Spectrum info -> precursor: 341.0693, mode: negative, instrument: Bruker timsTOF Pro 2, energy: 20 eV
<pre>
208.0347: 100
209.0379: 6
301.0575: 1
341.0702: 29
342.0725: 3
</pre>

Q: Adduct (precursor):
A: [M-H]-
Q: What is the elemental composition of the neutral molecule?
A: C14H13F3N4OS
Q: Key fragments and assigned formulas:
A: 208.0347 C9H7FN3S-
Q: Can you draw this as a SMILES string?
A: O=C(Nc1nnc(Cc2ccccc2F)s1)NC1(C(F)F)CC1
